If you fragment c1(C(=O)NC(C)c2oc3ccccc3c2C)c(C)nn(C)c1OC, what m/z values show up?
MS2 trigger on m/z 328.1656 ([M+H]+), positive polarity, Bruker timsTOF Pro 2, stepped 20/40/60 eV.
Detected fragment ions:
m/z | Intensität
---: | ---:
91.055 | 6
111.056 | 10
112.064 | 19
127.087 | 36
131.050 | 6
138.043 | 13
138.067 | 21
144.058 | 5
153.067 | 22
159.081 | 47
170.093 | 63
328.166 | 100
Collision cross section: 181.8
